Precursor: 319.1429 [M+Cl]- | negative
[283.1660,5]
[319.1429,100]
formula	C14H24N2O4
groups	amide; alcohol; piperidine
name	1-cyclopropanecarbonyl-N-(2,3-dihydroxy-2-methylpropyl)piperidine-3-carboxamide
smiles	CC(O)(CO)CNC(=O)C1CCCN(C(=O)C2CC2)C1
instrument	Orbitrap ID-X
collision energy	15% (normalized)
